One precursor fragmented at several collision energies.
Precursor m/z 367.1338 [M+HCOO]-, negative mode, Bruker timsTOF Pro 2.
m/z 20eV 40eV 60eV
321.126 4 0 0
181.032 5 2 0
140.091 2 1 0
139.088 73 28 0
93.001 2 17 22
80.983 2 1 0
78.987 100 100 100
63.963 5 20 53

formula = C16H22N2O3S
smiles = CS(=O)(=O)CC(NC(=O)NC1C=CCCC1)c1ccccc1
